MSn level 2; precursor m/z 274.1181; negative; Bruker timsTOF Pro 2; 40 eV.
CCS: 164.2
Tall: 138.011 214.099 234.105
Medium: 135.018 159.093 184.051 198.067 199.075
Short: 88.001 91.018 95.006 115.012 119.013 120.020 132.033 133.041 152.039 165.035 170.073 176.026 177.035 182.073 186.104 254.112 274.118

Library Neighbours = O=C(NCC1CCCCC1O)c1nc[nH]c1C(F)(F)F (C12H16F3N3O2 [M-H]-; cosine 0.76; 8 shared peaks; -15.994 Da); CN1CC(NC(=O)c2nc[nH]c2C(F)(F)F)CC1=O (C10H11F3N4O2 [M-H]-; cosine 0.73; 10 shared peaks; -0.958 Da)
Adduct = [M-H]-
Candidate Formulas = C9H17F4N3O2 (-1.1 ppm), C12H16F3N3O (+3.0 ppm), C6H19ClFN7O2 (-6.9 ppm), C15H15F2N3 (+7.2 ppm); 16 CHNOPSFCl formulas within 10 ppm
Formula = C12H16F3N3O
Smiles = CC1(C)CCC(NC(=O)c2nc[nH]c2C(F)(F)F)C1
